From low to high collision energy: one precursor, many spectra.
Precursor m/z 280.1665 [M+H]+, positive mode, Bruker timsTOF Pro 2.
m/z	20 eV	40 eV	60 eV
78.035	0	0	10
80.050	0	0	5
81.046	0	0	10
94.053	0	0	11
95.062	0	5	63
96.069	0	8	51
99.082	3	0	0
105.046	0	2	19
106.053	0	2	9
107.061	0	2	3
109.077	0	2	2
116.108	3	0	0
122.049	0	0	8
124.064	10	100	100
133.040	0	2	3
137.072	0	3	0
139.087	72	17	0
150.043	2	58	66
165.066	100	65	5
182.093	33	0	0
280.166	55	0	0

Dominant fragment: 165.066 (C8H9N2O2+) at low energy, 124.064 (C6H8N2O+) at high energy.
1. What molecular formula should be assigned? C14H21N3O3
2. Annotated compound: 3-(2-methoxy-5-methylpyridin-3-yl)-1-(4-methyloxan-4-yl)urea
3. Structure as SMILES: COc1ncc(C)cc1NC(=O)NC1(C)CCOCC1
